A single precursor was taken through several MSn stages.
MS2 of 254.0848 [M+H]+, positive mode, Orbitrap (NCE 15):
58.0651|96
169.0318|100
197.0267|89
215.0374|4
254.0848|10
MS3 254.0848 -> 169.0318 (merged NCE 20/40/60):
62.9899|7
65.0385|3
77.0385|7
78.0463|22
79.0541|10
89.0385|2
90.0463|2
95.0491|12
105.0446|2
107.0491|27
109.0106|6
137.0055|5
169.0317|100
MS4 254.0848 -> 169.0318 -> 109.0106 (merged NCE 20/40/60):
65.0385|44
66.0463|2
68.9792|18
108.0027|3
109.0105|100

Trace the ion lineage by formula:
C12H16NO3S+ -(C4H7NO)-> C8H9O2S+ -(C2H4O2)-> C6H5S+
{"formula": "C12H15NO3S", "smiles": "CS(=O)(=O)c1ccccc1CC(=O)NC1CC1"}
